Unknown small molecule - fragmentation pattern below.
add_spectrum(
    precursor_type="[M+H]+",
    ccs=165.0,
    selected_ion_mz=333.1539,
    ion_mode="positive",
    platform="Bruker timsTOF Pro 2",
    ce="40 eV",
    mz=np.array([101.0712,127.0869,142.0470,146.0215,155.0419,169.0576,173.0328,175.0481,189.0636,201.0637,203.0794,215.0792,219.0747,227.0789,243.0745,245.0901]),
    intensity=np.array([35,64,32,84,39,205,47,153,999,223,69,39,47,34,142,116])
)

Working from [M+H]+: M = 333.1539 - 1.0073 = 332.1466 Da.
10 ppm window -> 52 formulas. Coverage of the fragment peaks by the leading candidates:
C14H19F3N4O2 +1.8 ppm, 100%
C12H16N10O2 +2.6 ppm, 100%
C12H24N6OS2 +4.0 ppm, 100%
On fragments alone C14H19F3N4O2 and C12H16N10O2 are a draw. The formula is C14H19F3N4O2 (+1.8 ppm, RDBE 6).
So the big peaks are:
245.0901 C11H12F3N2O+, loss of C3H8N2O
243.0745 C11H10F3N2O+, loss of C3H10N2O
203.0794 C9H10F3N2+, loss of C5H10N2O2
201.0637 C9H8F3N2+, loss of C5H12N2O2
189.0636 C8H8F3N2+, loss of C6H12N2O2
175.0481 C7H6F3N2+, loss of C7H14N2O2
169.0576 C8H7F2N2+, loss of C6H13FN2O2
146.0215 C6H3F3N+, loss of C8H17N3O2
127.0869 C6H11N2O+, loss of C8H9F3N2O
Rough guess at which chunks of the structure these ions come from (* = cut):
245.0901 *CC1CN(c2cccc(C(F)(F)F)n2)CCO1
243.0745 *CC1CN(c2cccc(C(F)(F)F)n2)CCO1
203.0794 *CCN(C*)c1cccc(C(F)(F)F)n1
201.0637 *CCN(C*)c1cccc(C(F)(F)F)n1
Structure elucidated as CN(CC(N)=O)CC1CN(c2cccc(C(F)(F)F)n2)CCO1; its formula is C14H19F3N4O2.
